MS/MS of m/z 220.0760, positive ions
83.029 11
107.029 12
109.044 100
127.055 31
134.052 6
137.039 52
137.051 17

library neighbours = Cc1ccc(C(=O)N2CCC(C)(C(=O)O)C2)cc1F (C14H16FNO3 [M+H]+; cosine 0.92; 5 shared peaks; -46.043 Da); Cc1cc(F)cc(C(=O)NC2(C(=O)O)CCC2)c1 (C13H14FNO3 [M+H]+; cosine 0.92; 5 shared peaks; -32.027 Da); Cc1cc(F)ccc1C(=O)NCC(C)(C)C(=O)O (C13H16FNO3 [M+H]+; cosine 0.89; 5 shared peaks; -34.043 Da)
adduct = [M+H-H2O]+
candidate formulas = C7H13ClFN5O (+0.1 ppm), C6H13FN5O2P (+0.8 ppm), C12H12FNO3 (-3.5 ppm); 10 CHNOPSFCl formulas within 5 ppm
formula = C12H12FNO3
groups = carboxylic acid, amide, benzene ring, aryl fluoride
smiles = Cc1cc(F)cc(C(=O)NC2(C(=O)O)CC2)c1
instrument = Orbitrap ID-X
collision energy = 60% (normalized)
